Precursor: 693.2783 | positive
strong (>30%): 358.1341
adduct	[2M+Na]+
formula	C17H19F2N3O2
precursor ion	C34H38F4N6NaO4+
rdbe	9
instrument	Bruker timsTOF Pro 2
collision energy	20 eV
ccs	239.9
